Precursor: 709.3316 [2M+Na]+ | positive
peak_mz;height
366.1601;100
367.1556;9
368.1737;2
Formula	C16H23F2N3O3
Instrument	Bruker timsTOF Pro 2
Collision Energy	40 eV
Ccs	245.1
